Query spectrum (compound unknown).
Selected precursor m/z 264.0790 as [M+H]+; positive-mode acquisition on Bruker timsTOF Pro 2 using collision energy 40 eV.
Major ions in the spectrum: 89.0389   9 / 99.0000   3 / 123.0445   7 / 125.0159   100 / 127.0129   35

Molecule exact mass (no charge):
263.0713
Calculated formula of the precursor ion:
C14H15ClNO2+
Annotation, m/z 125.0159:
C7H6Cl+
Molecular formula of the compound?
C14H14ClNO2
Notes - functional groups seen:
amide, benzene ring, furan, aryl chloride
Best-matching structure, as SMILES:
CCc1occc1C(=O)NCc1ccc(Cl)cc1
Name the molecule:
N-[(4-chlorophenyl)methyl]-2-ethylfuran-3-carboxamide
